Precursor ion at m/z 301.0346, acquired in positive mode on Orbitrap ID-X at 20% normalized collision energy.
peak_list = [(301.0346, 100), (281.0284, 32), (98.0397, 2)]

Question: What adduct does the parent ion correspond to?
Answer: [M+H]+
Question: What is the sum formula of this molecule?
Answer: C13H8ClF3N2O
Question: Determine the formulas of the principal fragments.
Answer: 281.0284 C13H8ClF2N2O+
Question: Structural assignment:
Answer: O=C(Nc1cc(Cl)ccc1C(F)(F)F)c1ccncc1
